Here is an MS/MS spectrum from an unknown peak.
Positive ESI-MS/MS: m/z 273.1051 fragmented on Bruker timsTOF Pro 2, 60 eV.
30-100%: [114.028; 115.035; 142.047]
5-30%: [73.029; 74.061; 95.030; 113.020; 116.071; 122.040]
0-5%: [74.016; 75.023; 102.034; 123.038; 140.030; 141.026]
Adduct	[M+H]+
Neutral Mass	272.0972
Precursor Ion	C12H15F2N2O3+
Fragments	142.047 C7H6F2N+; 122.040 C7H5FN+; 115.035 C6H5F2+; 114.028 C6H4F2+; 113.020 C6H3F2+; 95.030 C6H4F+; 74.061 C3H8NO+; 73.029 C3H5O2+
Formula	C12H14F2N2O3
Rdbe	6
Groups	carboxylic acid, amide, tertiary amine, benzene ring, aryl fluoride
Smiles	CN(CCC(=O)O)CC(=O)Nc1cc(F)cc(F)c1
Name	3-({[(3,5-difluorophenyl)carbamoyl]methyl}(methyl)amino)propanoic acid
